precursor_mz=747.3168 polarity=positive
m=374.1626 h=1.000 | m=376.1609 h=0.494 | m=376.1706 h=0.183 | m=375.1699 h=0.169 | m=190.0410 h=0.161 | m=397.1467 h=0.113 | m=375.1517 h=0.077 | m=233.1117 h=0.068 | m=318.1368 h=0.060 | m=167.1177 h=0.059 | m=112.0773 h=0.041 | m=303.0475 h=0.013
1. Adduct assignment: [2M+H]+
2. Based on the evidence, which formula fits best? C20H24ClN3O2
3. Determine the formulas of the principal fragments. 374.1626 C20H25ClN3O2+, 318.1368 C17H21ClN3O+, 112.0773 C6H10NO+
4. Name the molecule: 1-(3-{3-[1-(3-chlorophenyl)cyclobutyl]-1,2,4-oxadiazol-5-yl}piperidin-1-yl)propan-1-one
5. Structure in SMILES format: CCC(=O)N1CCCC(c2nc(C3(c4cccc(Cl)c4)CCC3)no2)C1
6. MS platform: Bruker timsTOF Pro 2
7. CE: 20/40/60 eV combined
8. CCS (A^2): 249.9
